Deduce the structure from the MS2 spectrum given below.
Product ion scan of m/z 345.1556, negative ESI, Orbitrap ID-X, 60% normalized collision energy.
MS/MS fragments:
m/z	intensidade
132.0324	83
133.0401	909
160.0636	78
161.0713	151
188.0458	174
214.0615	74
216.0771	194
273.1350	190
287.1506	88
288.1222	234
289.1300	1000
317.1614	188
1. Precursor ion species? [M-H]-
2. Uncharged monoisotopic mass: 346.1641
3. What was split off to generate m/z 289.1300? C3H4O
4. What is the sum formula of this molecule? C17H22N4O4
5. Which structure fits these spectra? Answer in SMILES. CCn1c(=O)c(=O)[nH]c2cc(C(=O)NCC3CN(C)CCO3)ccc21
